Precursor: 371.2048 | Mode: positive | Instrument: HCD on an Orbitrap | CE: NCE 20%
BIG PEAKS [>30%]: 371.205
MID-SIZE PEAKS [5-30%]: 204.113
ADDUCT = [M+H]+
NEUTRAL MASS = 370.1980
CANDIDATE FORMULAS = C18H25F3N4O (-1.4 ppm), C13H28F2N6O2S (+3.4 ppm), C18H31ClN4S (+4.7 ppm); 27 CHNOPSFCl formulas within 5 ppm
FORMULA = C18H25F3N4O
FRAGMENTS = 204.113 C11H14N3O+
SMILES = O=C(NCc1ccnc(N2CCCC2)c1)NC1CCC(C(F)(F)F)CC1
